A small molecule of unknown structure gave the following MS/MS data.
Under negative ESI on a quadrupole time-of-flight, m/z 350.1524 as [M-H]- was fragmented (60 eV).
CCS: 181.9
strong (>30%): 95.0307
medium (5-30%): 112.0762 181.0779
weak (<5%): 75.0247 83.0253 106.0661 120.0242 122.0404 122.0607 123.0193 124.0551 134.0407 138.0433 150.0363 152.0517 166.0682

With [M-H]- as the ion type, we get M = 350.1524 + 1.0073 = 351.1597.
Accurate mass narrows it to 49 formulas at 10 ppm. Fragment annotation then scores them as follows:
C17H22FN3O4 +0.7 ppm, 100%
C10H22FN9O2S -1.3 ppm, 100%
C11H23FN7O3P +3.6 ppm, 100%
C10H19F2N9O3 +5.1 ppm, 100%
C15H19F2N7O -6.4 ppm, 100%
Tied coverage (C17H22FN3O4 / C10H19F2N9O3). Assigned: C17H22FN3O4 | +0.7 ppm | RDBE 8
Fragment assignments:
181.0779 C9H10FN2O-, loss of C8H11NO3
138.0433 C6H6N2O2-, loss of C11H15FNO2
124.0551 C7H7FN-, loss of C10H14N2O4
112.0762 C6H10NO-, loss of C11H11FN2O3
95.0307 C6H4F-, loss of C11H17N3O4
Which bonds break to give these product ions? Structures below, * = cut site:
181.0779 *N(*)CC(=O)NCc1ccc(F)cc1
124.0551 *NCc1ccc(F)cc1
112.0762 *CCC(C*)C(=O)NC
95.0307 *c1ccc(F)cc1
Confirmed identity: (2S,5S)-1-({[(4-fluorophenyl)methyl]carbamoyl}methyl)-5-(methylcarbamoyl)piperidine-2-carboxylic acid, C17H22FN3O4, CNC(=O)C1CCC(C(=O)O)N(CC(=O)NCc2ccc(F)cc2)C1
